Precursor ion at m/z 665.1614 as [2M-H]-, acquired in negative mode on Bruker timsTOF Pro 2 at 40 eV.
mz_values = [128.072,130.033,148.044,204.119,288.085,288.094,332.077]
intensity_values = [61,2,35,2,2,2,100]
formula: C14H17F2NO4S
smiles: O=C(O)C1CCCN(S(=O)(=O)CCc2c(F)cccc2F)C1
name: 1-[2-(2,6-difluorophenyl)ethanesulfonyl]piperidine-3-carboxylic acid
